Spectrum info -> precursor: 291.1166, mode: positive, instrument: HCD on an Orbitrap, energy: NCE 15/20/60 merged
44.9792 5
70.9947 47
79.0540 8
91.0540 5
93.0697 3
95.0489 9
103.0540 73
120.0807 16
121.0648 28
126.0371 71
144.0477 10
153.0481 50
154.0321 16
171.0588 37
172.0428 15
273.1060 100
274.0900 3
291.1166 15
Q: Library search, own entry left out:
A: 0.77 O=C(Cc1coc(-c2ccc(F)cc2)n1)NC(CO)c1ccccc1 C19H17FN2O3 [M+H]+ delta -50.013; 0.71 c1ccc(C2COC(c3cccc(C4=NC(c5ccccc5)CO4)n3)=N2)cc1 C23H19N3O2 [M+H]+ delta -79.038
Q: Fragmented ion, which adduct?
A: [M+H]+
Q: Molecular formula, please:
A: C15H18N2O2S
Q: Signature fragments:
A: 91.0540 = benzyl/tropylium
Q: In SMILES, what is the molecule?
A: CCc1nc(CC(=O)NC(CO)c2ccccc2)cs1
